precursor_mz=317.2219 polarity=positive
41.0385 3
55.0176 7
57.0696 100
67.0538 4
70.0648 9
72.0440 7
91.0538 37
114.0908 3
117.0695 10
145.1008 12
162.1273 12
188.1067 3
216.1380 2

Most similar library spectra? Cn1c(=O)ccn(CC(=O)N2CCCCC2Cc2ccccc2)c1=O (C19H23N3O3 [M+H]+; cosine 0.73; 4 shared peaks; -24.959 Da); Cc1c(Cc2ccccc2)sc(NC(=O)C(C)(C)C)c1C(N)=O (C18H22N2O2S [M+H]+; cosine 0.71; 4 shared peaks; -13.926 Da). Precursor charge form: [M+H]+. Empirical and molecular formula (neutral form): C19H28N2O2. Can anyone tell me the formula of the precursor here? C19H29N2O2+. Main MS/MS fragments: 162.1273 C11H16N+; 145.1008 C11H13+; 117.0695 C9H9+; 91.0538 C7H7+; 57.0696 C4H9+. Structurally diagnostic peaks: 91.0538 = benzyl/tropylium, 70.0648 = pyrrolinium (proline/pyrrolidine immonium), 57.0696 = butyl cation. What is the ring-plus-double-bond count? 7. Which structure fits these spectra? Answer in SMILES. CC(C)(C)C(=O)NCCC(=O)N1CCCC1Cc1ccccc1. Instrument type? Orbitrap ID-X. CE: 60% (normalized).
